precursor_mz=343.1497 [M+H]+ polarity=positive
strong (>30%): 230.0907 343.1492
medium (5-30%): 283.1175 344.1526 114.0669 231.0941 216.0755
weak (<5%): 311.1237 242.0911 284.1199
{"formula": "C14H17F3N6O", "smiles": "COCc1n[nH]c(C2CCCCN2c2nccc(C(F)(F)F)n2)n1", "instrument": "Bruker timsTOF Pro 2", "collision_energy": "20 eV", "ccs": "172.9"}
